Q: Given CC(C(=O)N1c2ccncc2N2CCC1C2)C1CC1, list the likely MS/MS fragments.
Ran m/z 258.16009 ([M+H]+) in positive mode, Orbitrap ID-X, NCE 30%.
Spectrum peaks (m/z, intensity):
258.16021 (I=27) (C15H20N3O+)
162.10251 (I=100) (C9H12N3+)
91.05386 (I=3)
83.08519 (I=5)
69.06973 (I=6) (C5H9+)
55.05401 (I=3) (C4H7+)
